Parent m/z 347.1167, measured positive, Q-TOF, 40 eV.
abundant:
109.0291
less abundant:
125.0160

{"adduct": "[M+H]+", "formula": "C18H19ClN2O3", "fragments": "125.0160 C7H6Cl+; 109.0291 C6H5O2+", "smiles": "Cc1occc1C(=O)N1CCN(C(=O)Cc2ccccc2Cl)CC1"}
